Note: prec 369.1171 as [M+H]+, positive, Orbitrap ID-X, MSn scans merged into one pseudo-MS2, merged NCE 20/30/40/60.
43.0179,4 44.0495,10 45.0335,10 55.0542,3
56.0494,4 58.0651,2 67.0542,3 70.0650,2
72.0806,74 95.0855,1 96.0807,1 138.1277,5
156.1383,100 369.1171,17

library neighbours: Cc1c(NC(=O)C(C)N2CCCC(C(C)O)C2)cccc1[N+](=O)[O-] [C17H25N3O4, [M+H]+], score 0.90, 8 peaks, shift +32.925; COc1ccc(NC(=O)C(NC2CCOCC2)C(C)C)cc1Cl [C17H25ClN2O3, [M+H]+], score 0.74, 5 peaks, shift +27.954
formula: C17H25BrN2O2
fragments: 156.1383 C9H18NO+; 138.1277 C9H16N+; 72.0806 C4H10N+; 56.0494 C3H6N+; 45.0335 C2H5O+; 44.0495 C2H6N+; 43.0179 C2H3O+
smiles: Cc1cc(NC(=O)C(C)N2CCCC(C(C)O)C2)ccc1Br
